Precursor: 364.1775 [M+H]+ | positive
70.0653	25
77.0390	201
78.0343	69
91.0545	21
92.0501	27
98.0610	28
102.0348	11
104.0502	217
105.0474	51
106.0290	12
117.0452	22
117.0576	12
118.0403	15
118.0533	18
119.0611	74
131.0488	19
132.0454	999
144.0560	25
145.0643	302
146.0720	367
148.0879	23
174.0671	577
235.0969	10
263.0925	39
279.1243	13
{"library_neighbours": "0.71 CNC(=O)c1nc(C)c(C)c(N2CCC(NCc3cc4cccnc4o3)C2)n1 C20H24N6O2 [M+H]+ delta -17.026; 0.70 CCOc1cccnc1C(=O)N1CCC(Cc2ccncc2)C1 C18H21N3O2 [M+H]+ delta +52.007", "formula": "C20H21N5O2", "rdbe": "13", "smiles": "Cc1nn(C)c2ncc(C(=O)Nc3cccc(CN4CCCC4=O)c3)cc12", "instrument": "Bruker timsTOF Pro 2", "collision_energy": "60 eV", "ccs": "183.4"}
